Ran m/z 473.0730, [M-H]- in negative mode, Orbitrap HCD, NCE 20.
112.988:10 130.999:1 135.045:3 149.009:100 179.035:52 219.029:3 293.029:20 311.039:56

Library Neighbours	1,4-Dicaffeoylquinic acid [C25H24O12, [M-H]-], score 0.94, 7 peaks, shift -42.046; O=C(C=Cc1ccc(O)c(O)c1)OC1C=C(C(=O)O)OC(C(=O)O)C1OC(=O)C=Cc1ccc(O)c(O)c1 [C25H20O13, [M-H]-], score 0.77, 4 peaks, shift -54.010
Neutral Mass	474.0798
Candidate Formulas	C19H18F3N2O7P (-0.2 ppm), C22H18O12 (+1.0 ppm), C16H19F4N2O8P (-2.6 ppm), C16H25ClF5O4PS (-3.6 ppm), C17H12F2N10O3S (+4.2 ppm); 238 CHNOPSFCl formulas within 5 ppm
Formula	C22H18O12
Neutral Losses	C9H6O3 (a caffeoyl unit) to 311.039
Class	Organic acids and derivatives > Carboxylic acids and derivatives > Tetracarboxylic acids and derivatives
Np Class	Shikimates and Phenylpropanoids > Phenylpropanoids (C6-C3)
Smiles	O=C(C=Cc1ccc(O)c(O)c1)OC(C(=O)O)C(OC(=O)C=Cc1ccc(O)c(O)c1)C(=O)O
Name	Chicoric acid
